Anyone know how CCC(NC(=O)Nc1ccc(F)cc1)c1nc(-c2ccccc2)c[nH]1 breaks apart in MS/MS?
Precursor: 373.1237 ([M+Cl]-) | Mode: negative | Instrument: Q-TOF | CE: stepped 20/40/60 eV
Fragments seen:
{337.1501 (69)[C19H18FN4O-]  201.1272 (22)  200.1191 (1000)[C12H14N3-]  183.0930 (61)[C12H11N2-]  169.0770 (53)[C11H9N2-]}
